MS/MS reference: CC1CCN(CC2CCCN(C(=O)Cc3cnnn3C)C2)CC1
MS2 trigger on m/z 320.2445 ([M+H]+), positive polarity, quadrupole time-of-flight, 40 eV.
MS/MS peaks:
below 5%: [70.065 [C4H8N+], 96.044 [C5H6NO+], 152.144 [C10H18N+], 223.181 [C13H23N2O+]]
5-30%: [98.060 [C5H8NO+], 98.097 [C6H12N+], 124.051 [C5H6N3O+], 152.107 [C9H14NO+], 197.202 [C12H25N2+], 251.213, 292.239]
above 30% of base peak: [112.112 [C7H14N+]]
